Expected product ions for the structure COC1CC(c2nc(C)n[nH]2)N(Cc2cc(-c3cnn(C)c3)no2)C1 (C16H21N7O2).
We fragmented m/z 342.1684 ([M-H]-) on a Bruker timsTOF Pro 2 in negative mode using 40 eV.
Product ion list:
82.0408 16 C3H4N3-
84.0452 16 C4H6NO-
95.0487 17 C6H7O-
107.0366 10 C4H3N4-
108.0568 39 C5H6N3-
122.0723 52 C6H8N3-
132.0566 32 C7H6N3-
134.0725 29 C7H8N3-
136.0517 35 C6H6N3O-
146.0600 26
147.0676 28 C7H7N4-
149.0835 100 C7H9N4-
159.0679 45 C8H7N4-
161.0837 31 C8H9N4-
181.1095 87 C8H13N4O-
203.0940 11 C10H11N4O-
Collision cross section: 184.1
